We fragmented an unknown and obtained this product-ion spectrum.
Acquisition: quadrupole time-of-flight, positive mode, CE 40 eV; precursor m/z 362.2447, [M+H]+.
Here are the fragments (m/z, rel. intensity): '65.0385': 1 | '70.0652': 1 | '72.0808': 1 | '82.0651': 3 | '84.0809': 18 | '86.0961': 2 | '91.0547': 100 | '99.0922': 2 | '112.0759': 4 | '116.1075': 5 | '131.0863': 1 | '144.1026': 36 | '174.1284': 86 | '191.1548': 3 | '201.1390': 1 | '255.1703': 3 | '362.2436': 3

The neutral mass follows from [M+H]+ as 362.2447 - 1.0073 = 361.2374 Da.
With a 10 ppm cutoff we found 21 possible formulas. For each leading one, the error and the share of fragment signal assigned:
C13H31N9OS +0.5 ppm, 67%
C20H31N3O3 +2.4 ppm, 100%
C18H28FN7 -4.4 ppm, 86%
C25H31NO -8.7 ppm, 83%
C16H27N9O +9.9 ppm, 100%
Both C20H31N3O3 and C16H27N9O account for the product ions equally. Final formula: C20H31N3O3 (+2.4 ppm, RDBE 7).
MS2 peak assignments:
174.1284 C12H16N+, loss of C8H16N2O3
144.1026 C7H14NO2+, loss of C13H18N2O
116.1075 C6H14NO+, loss of C14H18N2O2
91.0547 C7H7+, loss of C13H25N3O3; benzyl/tropylium
84.0809 C5H10N+, loss of C15H22N2O3; tetrahydropyridinium (piperidine type)
Fragment-to-structure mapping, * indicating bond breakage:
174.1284 *C1CCCN(Cc2ccccc2)C1
144.1026 *C(NC(=O)COC)C(C)C
116.1075 *CC(=O)NC(*)C(C)C
91.0547 *Cc1ccccc1
Structure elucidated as COCC(=O)NC(C(=O)NC1CCCN(Cc2ccccc2)C1)C(C)C; its formula is C20H31N3O3.
